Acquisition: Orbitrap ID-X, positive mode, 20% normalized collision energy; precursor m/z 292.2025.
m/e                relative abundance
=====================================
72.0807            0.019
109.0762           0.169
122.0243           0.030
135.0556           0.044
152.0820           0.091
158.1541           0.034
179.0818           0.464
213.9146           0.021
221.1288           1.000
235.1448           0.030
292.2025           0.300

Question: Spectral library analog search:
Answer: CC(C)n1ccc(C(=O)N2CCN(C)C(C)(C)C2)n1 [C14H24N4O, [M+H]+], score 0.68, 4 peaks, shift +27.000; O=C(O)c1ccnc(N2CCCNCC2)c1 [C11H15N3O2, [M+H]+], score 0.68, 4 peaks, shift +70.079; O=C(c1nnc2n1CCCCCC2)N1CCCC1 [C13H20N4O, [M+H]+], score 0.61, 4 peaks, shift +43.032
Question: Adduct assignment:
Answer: [M+H]+
Question: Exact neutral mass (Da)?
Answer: 291.1947
Question: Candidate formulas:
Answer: C9H25N9S (-0.5 ppm), C16H25N3O2 (+1.9 ppm), C14H30NO3P (-3.8 ppm), C15H30ClNO2 (-4.4 ppm); 6 CHNOPSFCl formulas within 5 ppm
Question: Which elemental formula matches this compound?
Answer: C16H25N3O2
Question: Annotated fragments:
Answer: 221.1288 C12H17N2O2+; 179.0818 C9H11N2O2+; 135.0556 C7H7N2O+; 122.0243 C6H4NO2+; 109.0762 C6H9N2+
Question: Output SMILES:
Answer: CC(C)Oc1ccc(C(=O)NCC(C)N(C)C2CC2)cn1
